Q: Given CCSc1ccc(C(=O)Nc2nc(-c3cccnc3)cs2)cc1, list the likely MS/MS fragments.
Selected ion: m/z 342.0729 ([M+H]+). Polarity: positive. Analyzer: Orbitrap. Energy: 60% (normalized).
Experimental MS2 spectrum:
Intense, 30-100% | 137.0052
Moderate, 5-30% | 165.0366 177.0352 135.9975 176.0275 151.0321
Faint, 0-5% | 109.0103 178.0431
